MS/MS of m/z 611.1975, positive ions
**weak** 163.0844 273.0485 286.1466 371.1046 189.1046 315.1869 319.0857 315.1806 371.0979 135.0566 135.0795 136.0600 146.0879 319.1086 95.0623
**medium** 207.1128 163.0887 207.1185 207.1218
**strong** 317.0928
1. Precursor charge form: [2M+Na]+
2. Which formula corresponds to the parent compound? C14H18N2O3S
3. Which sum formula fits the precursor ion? C28H36N4NaO6S2+
4. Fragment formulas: 317.0928 C14H18N2NaO3S+
5. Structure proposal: c1cc(NC(=O)C23CCC(CC2)C3)cc(S(N)(=O)=O)c1
6. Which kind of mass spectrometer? Bruker timsTOF Pro 2
7. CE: 60 eV
8. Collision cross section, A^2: 242.1
